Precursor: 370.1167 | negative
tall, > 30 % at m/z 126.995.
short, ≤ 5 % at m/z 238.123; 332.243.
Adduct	[M+HCOO]-
Candidate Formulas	C15H20ClN3O3 (-2.5 ppm), C12H23NO7S (-3.2 ppm), C11H21F2N5S2 (-6.6 ppm), C14H25Cl2NO3 (-8.2 ppm); 43 CHNOPSFCl formulas within 10 ppm
Formula	C15H20ClN3O3
Precursor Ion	C16H21ClN3O5-
Fragments	126.995 C6H4ClO-
Groups	lactam, urea, benzene ring, aryl chloride
Smiles	O=C(NCCOc1cccc(Cl)c1)NC1CCCCNC1=O
Instrument	Bruker timsTOF Pro 2
Collision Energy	stepped 20/40/60 eV
Ccs	203.5
